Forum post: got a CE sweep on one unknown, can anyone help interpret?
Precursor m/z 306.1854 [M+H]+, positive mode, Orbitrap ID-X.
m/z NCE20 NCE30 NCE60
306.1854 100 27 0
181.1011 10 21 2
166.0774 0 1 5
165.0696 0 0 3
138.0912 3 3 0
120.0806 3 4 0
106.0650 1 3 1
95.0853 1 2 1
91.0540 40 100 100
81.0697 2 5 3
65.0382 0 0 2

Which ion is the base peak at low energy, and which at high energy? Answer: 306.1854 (C21H24NO+) and 91.0540 (C7H7+), respectively.
Question: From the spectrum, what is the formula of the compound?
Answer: C21H23NO
Question: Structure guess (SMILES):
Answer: O=C(C1CC=CCC1)N(Cc1ccccc1)Cc1ccccc1
